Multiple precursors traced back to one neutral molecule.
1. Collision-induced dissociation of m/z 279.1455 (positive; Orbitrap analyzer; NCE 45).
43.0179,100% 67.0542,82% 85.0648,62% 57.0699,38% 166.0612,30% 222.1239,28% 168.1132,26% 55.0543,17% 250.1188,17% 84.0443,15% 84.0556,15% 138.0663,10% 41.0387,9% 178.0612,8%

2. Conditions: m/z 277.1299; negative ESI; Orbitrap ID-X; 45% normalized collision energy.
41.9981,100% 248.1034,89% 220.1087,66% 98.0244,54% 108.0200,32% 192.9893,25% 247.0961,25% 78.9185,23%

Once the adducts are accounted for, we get 278.1382 from 279.1455 as [M+H]+, 278.1372 from 277.1299 as [M-H]-.
Question: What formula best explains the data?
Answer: C13H18N4O3
Question: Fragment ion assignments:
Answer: from the [M-H]- precursor, 248.1034 C12H14N3O3-, 220.1087 C11H14N3O2-, 108.0200 C4H2N3O-, 98.0244 C4H4NO2-, 41.9981 CNO-
Question: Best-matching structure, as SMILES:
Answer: O=C1CC(C(=O)Nc2cnn(CC3CCCO3)c2)CN1
